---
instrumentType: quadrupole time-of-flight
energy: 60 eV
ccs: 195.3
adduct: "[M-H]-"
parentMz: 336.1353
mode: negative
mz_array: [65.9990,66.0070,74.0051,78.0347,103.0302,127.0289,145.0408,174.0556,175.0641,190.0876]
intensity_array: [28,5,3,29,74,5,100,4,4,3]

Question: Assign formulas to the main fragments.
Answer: 145.0408 C8H5N2O-, 78.0347 C5H4N-, 65.9990 C3NO-
Question: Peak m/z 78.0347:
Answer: C5H4N-
Question: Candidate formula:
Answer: C19H19N3O3
Question: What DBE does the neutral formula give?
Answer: 12
Question: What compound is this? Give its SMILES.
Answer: CC(C)(C)c1ccc(O)c(NC(=O)c2cc(-c3cccnc3)on2)c1
Question: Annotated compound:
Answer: N-(5-tert-butyl-2-hydroxyphenyl)-5-(pyridin-3-yl)-1,2-oxazole-3-carboxamide
